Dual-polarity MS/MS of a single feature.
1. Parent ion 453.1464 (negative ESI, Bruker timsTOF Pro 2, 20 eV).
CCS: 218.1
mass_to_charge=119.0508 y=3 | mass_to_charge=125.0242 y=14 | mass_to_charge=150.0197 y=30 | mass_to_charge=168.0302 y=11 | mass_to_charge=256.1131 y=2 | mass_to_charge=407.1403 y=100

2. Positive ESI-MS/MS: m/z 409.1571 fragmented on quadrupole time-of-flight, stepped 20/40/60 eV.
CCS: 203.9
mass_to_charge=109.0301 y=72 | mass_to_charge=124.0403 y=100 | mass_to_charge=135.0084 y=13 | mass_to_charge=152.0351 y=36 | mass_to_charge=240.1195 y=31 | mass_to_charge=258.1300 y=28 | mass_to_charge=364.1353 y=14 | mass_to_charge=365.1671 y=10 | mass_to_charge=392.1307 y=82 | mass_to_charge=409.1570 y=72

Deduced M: 408.1482 from 453.1464 as [M+HCOO]-, 408.1498 from 409.1571 as [M+H]+.
What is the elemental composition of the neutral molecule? C23H21FN2O4. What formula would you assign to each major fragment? from the [M+HCOO]- precursor, 407.1403 C23H20FN2O4-, 150.0197 C7H4NO3-. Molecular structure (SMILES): NC(=O)Cc1occc1C(=O)N1CC(c2ccccc2)OC(c2ccc(F)cc2)C1. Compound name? 2-{3-[2-(4-fluorophenyl)-6-phenylmorpholine-4-carbonyl]furan-2-yl}acetamide.
